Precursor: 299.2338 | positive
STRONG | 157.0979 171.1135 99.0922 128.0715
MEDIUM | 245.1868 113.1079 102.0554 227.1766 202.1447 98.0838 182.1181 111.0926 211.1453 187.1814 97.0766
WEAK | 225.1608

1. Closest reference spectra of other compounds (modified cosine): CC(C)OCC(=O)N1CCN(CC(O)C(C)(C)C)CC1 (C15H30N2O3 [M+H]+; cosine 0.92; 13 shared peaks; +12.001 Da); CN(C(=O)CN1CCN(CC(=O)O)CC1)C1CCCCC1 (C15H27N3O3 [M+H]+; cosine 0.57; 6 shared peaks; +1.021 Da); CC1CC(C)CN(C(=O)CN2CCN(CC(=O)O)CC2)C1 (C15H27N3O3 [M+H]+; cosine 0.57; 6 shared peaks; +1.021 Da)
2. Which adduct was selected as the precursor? [M+H]+
3. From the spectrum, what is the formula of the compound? C16H30N2O3
4. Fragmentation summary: 245.1868 C12H25N2O3+, 227.1766 C12H23N2O2+, 171.1135 C8H15N2O2+, 157.0979 C7H13N2O2+, 128.0715 C6H10NO2+, 113.1079 C6H13N2+, 102.0554 C4H8NO2+, 99.0922 C5H11N2+
5. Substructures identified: amide, alcohol, tertiary amine, piperazine
6. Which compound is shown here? 2-(cyclopropylmethoxy)-1-[4-(2-hydroxy-3,3-dimethylbutyl)piperazin-1-yl]ethan-1-one
7. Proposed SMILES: CC(C)(C)C(O)CN1CCN(C(=O)COCC2CC2)CC1
8. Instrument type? Bruker timsTOF Pro 2
9. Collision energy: 40 eV
10. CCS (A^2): 180.0
